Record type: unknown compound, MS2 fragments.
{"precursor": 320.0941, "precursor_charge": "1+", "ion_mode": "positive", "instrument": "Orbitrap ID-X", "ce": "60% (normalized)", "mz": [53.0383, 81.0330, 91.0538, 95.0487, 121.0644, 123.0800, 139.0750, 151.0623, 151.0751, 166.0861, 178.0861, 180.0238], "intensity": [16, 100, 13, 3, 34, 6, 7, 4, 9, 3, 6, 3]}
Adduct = [M+H]+
Neutral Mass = 319.0878
Precursor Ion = C16H18NO4S+
Fragments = 151.0751 C9H11O2+; 121.0644 C8H9O+; 91.0538 C7H7+; 81.0330 C5H5O+; 53.0383 C4H5+
Formula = C16H17NO4S
Rdbe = 9
Name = 2-(2,5-dimethoxyphenyl)-3-(2-furylmethyl)-1,3-thiazolidin-4-one
Smiles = COc1ccc(OC)c(C2SCC(=O)N2Cc2ccco2)c1
